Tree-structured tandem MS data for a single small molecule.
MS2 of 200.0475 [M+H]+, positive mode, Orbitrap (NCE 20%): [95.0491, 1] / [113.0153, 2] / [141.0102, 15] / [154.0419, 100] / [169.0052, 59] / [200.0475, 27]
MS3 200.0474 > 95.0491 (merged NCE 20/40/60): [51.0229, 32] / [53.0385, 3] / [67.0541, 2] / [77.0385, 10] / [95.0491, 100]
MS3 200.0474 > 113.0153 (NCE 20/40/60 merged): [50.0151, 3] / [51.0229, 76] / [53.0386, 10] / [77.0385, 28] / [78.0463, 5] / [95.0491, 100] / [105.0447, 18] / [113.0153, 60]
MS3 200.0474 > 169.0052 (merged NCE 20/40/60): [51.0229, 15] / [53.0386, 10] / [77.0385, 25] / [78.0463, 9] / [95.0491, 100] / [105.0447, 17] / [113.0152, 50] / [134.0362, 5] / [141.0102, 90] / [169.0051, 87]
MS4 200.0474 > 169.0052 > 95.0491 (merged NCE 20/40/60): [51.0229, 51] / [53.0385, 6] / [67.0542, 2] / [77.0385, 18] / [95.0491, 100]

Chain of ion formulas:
C9H11ClNO2+ -(C3H5NO2)-> C6H6Cl+
C9H11ClNO2+ -(CH5N)-> C8H6ClO2+
{"formula": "C9H10ClNO2", "class": "Organic acids and derivatives > Carboxylic acids and derivatives", "name": "(R)-2-(2-Chlorophenyl)-2-(methylamino)acetic acid", "smiles": "Clc1ccccc1C(NC)C(=O)O"}
